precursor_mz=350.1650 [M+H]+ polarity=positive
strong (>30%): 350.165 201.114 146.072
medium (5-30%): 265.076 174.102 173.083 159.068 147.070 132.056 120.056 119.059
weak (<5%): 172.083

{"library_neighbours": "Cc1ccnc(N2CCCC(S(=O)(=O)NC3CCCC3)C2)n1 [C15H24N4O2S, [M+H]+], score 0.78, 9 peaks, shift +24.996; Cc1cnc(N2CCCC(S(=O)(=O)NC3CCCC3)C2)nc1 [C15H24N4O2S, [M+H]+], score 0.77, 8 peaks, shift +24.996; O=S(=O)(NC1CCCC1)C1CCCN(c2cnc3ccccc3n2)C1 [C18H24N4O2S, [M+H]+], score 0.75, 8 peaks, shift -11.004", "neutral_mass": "349.1572", "formula": "C16H23N5O2S", "smiles": "O=S(=O)(NC1CCCC1)C1CCCN(c2nccn3cncc23)C1", "instrument": "Bruker timsTOF Pro 2", "collision_energy": "stepped 20/40/60 eV", "ccs": "180.2"}
